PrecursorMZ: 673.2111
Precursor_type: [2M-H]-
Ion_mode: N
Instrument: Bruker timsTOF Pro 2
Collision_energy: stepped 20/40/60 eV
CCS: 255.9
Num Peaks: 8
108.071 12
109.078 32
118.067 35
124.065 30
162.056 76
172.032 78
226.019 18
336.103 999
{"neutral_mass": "337.1096", "formula": "C15H19N3O4S", "precursor_ion": "C30H37N6O8S2-", "fragments": "162.056 C9H8NO2-; 118.067 C8H8N-; 109.078 C6H9N2-", "smiles": "CCc1ccc(C(=O)O)cc1NS(=O)(=O)c1c[nH]c(C(C)C)n1", "name": "4-ethyl-3-[2-(propan-2-yl)-1H-imidazole-4-sulfonamido]benzoic acid"}
